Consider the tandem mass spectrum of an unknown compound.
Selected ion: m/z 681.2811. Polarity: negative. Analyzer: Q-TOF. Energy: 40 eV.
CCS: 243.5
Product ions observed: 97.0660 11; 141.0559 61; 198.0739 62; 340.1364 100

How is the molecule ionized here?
[2M-H]-
Formula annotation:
C17H21F2NO4
SMILES:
CC(C)(CC(=O)O)CC(=O)N1CCCc2cc(OC(F)F)ccc21
